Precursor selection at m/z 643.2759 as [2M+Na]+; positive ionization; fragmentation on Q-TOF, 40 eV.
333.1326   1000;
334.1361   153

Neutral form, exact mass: 310.1430. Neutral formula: C17H18N4O2. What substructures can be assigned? urea, benzene ring, pyrazole. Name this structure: 3-(1-methyl-1H-pyrazol-3-yl)-1-[2-(naphthalen-2-yloxy)ethyl]urea. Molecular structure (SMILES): Cn1ccc(NC(=O)NCCOc2ccc3ccccc3c2)n1.
